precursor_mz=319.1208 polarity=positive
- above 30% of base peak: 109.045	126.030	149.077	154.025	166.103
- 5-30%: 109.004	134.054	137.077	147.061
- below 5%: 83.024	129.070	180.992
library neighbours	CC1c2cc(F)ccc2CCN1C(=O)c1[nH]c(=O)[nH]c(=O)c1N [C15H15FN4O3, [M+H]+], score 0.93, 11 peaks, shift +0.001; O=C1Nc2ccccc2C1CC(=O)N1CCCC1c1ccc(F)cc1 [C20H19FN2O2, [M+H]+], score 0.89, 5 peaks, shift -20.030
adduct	[M+H]+
formula	C15H15FN4O3
precursor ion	C15H16FN4O3+
diagnostic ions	109.045 = fluorobenzyl
smiles	c1(C(=O)N2CCc3cc(F)ccc3C2C)[nH]c(=O)[nH]c(=O)c1N
instrument	Bruker timsTOF Pro 2
collision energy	40 eV
ccs	172.2
